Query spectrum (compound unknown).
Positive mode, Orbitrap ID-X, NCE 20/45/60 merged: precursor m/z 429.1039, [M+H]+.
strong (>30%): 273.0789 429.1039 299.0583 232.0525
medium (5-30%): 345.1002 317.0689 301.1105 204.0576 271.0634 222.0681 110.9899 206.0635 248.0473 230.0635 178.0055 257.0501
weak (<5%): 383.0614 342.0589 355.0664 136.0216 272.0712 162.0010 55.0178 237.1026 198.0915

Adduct [M+H]+ -> M = 429.1039 - 1.0073 = 428.0966 Da
140 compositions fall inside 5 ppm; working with C22H21ClN2O3S (+1.1 ppm; RDBE 13).
Assigned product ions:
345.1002 C18H18ClN2O3+, loss of C4H4S
317.0689 C16H14ClN2O3+, loss of C6H8S
301.1105 C17H18ClN2O+, loss of C5H4O2S
299.0583 C16H12ClN2O2+, loss of C6H10OS
273.0789 C15H14ClN2O+, loss of C7H8O2S
232.0525 C13H11ClNO+, loss of C9H11NO2S
204.0576 C12H11ClN+, loss of C10H11NO3S
Possible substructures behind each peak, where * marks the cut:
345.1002 *C1C(C(=O)OCC)=C(N)N(c2ccc(Cl)cc2)C2=C1C(=O)CCC2
317.0689 *OC(=O)C1=C(N)N(c2ccc(Cl)cc2)C2=C(C(=O)CCC2)C1*
299.0583 *C(=O)C1=C(N)N(c2ccc(Cl)cc2)C2=C(C(=O)CCC2)C1*
273.0789 *C1=C(N)N(c2ccc(Cl)cc2)C2=C(C(=O)CCC2)C1*
The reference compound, CCOC(=O)C1=C(N)N(c2ccc(Cl)cc2)C2=C(C(=O)CCC2)C1c1cccs1, has the formula C22H21ClN2O3S.
